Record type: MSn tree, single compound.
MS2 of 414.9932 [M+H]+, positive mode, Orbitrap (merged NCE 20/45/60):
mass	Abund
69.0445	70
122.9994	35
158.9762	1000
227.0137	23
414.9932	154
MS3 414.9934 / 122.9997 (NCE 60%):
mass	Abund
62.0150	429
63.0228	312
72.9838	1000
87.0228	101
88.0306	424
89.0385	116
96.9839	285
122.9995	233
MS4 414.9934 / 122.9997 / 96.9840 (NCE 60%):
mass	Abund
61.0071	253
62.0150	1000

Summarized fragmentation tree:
C18H15Cl4N2O+, minus C11H11Cl3N2O gives C7H4Cl+, minus C2H2 gives C5H2Cl+
Question: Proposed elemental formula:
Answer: C18H14Cl4N2O
Question: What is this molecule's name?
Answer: Isoconazole
Question: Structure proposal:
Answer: c1nccn1CC(OCc1c(Cl)cccc1Cl)c1ccc(Cl)cc1Cl
